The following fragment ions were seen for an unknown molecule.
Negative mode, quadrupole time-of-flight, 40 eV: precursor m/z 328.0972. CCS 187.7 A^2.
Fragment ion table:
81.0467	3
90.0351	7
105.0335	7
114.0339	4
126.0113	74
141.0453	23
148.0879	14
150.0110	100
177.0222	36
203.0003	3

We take [M-H]-, so the intact neutral weighs 328.0972 + 1.0073 = 329.1045 Da.
Of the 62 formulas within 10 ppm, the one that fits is C16H16ClN5O (+0.4 ppm, RDBE 11).
With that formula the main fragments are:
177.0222 C9H6ClN2-, loss of C7H9N3O
141.0453 C9H5N2-, loss of C7H10ClN3O
90.0351 C6H4N-, loss of C10H11ClN4O
Substructures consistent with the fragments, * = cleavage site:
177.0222 *c1cnn(-c2ccccc2Cl)c1
141.0453 *c1cnn(-c2ccccc2*)c1
Formula C16H16ClN5O - structure CCCn1cc(NC(=O)c2cnn(-c3ccccc3Cl)c2)cn1.
